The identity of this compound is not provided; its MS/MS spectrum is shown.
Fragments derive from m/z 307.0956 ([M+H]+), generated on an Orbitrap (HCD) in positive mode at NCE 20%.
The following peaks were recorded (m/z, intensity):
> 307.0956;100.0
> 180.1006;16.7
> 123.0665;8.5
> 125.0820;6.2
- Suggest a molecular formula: C14H15ClN4O2
- Proposed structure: CC(Oc1cccc(Cl)c1)C(=O)N1CCn2cnnc2C1
- Which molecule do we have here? 2-(3-CHLOROPHENOXY)-1-{5H,6H,7H,8H-[1,2,4]TRIAZOLO[4,3-A]PYRAZIN-7-YL}PROPAN-1-ONE
